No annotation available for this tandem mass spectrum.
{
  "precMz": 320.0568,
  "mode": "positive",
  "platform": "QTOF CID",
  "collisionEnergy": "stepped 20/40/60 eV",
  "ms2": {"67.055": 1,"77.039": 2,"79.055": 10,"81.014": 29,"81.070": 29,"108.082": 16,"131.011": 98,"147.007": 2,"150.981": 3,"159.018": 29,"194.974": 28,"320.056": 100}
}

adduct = [M+H-H2O]+
neutral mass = 337.0596
precursor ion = C13H13F3NO3S+
formula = C13H14F3NO4S
rdbe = 6
smiles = c1(F)cc(S(=O)(=O)NC2CCC(C(=O)O)CC2)cc(F)c1F
